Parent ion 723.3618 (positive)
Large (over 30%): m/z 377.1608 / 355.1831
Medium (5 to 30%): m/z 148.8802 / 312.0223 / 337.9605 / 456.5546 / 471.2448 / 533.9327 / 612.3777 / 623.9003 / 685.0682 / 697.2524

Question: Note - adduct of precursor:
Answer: [2M+Na]+
Question: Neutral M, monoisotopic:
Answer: 350.1855
Question: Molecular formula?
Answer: C19H22N6O
Question: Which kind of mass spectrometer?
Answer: Bruker timsTOF Pro 2
Question: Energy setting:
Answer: 60 eV
Question: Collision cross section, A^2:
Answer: 261.4
